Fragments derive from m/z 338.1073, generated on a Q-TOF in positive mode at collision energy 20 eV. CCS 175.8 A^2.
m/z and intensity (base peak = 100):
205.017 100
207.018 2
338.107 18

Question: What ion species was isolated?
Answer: [M+H]+
Question: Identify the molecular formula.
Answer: C16H17ClFN3O2
Question: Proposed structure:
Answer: c1(Cl)ccccc1-n1cc(C(=O)N2CCCOC(CF)C2)cn1
